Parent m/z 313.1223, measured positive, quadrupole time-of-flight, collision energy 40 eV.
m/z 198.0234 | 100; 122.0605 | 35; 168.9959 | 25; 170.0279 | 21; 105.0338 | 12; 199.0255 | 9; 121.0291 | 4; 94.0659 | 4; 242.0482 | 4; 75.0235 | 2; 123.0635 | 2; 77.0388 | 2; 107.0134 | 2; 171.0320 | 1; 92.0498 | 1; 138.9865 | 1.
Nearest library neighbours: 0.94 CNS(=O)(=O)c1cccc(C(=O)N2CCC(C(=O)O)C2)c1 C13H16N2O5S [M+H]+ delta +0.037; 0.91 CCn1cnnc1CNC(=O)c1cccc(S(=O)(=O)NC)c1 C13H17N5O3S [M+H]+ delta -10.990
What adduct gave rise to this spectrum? [M+H]+
Based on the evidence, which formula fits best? C14H20N2O4S
Formula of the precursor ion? C14H21N2O4S+
Fingerprint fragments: 105.0338 = benzoyl
What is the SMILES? O=C(c1cccc(S(=O)(=O)NC)c1)N1CCOC(CC)C1
